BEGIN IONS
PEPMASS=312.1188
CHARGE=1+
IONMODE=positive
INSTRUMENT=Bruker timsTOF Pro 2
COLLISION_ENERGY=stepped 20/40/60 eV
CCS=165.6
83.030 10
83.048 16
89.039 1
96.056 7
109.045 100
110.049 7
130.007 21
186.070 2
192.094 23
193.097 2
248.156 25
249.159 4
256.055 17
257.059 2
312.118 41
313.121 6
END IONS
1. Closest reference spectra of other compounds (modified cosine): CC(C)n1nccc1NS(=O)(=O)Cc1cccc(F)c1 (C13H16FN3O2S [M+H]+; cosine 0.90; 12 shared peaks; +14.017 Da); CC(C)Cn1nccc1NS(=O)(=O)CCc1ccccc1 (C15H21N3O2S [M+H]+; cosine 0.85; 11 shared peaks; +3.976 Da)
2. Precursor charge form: [M+H]+
3. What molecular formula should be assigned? C14H18FN3O2S
4. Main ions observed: 256.055 C10H11FN3O2S+, 130.007 C3H4N3OS+, 109.045 C7H6F+
5. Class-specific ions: 109.045 = fluorobenzyl
6. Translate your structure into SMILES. CC(C)Cn1nccc1NS(=O)(=O)Cc1cccc(F)c1
